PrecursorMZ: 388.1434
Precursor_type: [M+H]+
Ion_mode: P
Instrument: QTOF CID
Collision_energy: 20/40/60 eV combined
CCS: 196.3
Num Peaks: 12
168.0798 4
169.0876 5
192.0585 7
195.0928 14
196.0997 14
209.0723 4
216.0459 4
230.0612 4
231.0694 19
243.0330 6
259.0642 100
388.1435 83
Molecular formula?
C20H22ClN3O3
Candidate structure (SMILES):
Cc1ccc(-n2ncc(C(=O)N3CCC(C(=O)O)CC3)c2C2CC2)cc1Cl
